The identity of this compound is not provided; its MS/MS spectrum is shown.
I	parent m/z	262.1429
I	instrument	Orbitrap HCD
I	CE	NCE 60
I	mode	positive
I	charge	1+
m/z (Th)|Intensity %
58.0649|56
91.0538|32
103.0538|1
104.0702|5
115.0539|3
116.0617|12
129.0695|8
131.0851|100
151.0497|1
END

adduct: [M+H]+
formula: C15H19NO3
smiles: CCN(CC(=O)O)C(=O)Cc1ccc2c(c1)CCC2
